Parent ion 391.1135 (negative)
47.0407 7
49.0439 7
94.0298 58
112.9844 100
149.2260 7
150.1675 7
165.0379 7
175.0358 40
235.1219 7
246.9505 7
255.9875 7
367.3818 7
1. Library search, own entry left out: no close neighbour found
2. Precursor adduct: [M-H]-
3. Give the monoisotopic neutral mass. 392.1206
4. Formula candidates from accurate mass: C19H21FN2O4S (+0.4 ppm), C15H24ClF3O6 (-1.5 ppm), C17H21ClN6OS (+5.5 ppm); 163 CHNOPSFCl formulas within 10 ppm
5. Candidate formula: C19H21FN2O4S
6. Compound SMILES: COc1cccc(NC(=O)C2CCN(S(=O)(=O)c3ccccc3F)CC2)c1
7. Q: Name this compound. 1-(2-fluorobenzenesulfonyl)-N-(3-methoxyphenyl)piperidine-4-carboxamide
8. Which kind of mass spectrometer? Bruker timsTOF Pro 2
9. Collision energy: stepped 20/40/60 eV
10. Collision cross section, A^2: 202.7
